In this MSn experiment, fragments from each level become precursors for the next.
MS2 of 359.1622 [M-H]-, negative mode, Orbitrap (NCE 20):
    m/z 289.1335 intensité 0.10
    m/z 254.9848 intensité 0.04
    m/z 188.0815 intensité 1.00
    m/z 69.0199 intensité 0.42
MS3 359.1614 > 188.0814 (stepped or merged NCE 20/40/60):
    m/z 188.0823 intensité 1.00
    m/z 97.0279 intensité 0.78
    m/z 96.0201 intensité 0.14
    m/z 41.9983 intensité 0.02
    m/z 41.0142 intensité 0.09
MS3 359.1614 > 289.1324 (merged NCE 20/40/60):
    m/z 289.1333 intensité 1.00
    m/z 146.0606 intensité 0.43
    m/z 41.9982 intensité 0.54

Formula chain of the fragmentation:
C20H19N6O- -(CH2N4)-> C19H17N2O-
formula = C20H20N6O
smiles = O=C(NCCc1c[nH]c2ccccc12)C(Cn1cnnn1)c1ccccc1
